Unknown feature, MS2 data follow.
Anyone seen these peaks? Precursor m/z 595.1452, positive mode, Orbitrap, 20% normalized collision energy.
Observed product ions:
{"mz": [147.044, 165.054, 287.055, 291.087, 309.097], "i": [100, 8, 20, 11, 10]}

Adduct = [M+H]+
Precursor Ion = C30H27O13+
Fragments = 309.097 C15H17O7+; 291.087 C15H15O6+; 287.055 C15H11O6+; 165.054 C9H9O3+; 147.044 C9H7O2+
Diagnostic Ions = 147.044 = coumaroyl acylium
Formula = C30H26O13
Class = Flavonoids / Flavonoid glycosides
Np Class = Shikimates and Phenylpropanoids; Flavonoids; Flavonols
Smiles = c12c(O)cc(O)cc1oc(-c1ccc(O)cc1)c(OC1OC(COC(=O)C=Cc3ccc(O)cc3)C(O)C(O)C1O)c2=O
Name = Tiliroside
